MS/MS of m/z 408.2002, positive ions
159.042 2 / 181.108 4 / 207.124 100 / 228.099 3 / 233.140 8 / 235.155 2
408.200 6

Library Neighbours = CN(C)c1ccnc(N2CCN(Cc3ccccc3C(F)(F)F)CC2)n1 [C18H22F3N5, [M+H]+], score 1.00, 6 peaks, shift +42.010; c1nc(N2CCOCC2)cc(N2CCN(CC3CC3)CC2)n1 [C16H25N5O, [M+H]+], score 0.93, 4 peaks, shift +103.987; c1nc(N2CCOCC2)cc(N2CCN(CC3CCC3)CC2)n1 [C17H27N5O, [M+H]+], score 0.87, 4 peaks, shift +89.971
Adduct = [M+H]+
Neutral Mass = 407.1933
Formula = C20H24F3N5O
Fragments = 233.140 C12H17N4O+; 207.124 C10H15N4O+; 181.108 C8H13N4O+
Smiles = FC(F)(F)c1cccc(CN2CCN(c3nccc(N4CCOCC4)n3)CC2)c1
Instrument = Orbitrap ID-X
Collision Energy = NCE 45
